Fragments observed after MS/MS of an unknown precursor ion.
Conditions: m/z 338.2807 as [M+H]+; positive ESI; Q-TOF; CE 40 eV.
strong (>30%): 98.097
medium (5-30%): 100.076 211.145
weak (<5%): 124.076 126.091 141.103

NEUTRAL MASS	337.2729
PRECURSOR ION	C19H36N3O2+
FRAGMENTS	211.145 C11H19N2O2+, 100.076 C5H10NO+, 98.097 C6H12N+
DIAGNOSTIC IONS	100.076 = methylene-morpholinium
FORMULA	C19H35N3O2
RDBE	4
GROUPS	tertiary amine; urea; piperidine; morpholine; long alkyl chain
SMILES	O=C(NC1CCCCCCC1)N1CCC(CN2CCOCC2)CC1
